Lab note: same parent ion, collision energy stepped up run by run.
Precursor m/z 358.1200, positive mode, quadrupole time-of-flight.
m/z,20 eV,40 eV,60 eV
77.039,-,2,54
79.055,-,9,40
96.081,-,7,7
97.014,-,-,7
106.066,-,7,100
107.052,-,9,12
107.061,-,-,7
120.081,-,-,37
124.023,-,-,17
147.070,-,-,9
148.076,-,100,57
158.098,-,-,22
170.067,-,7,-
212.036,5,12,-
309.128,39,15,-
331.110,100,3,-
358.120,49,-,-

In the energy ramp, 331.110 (C15H20N2NaO3S+) starts as the base peak and 106.066 (C7H8N+) ends as it.
Adduct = [M+Na]+
Formula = C16H21N3O3S
Smiles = CC(=O)Nc1cc(S(=O)(=O)N(C)C(C)(C#N)C2CC2)ccc1C
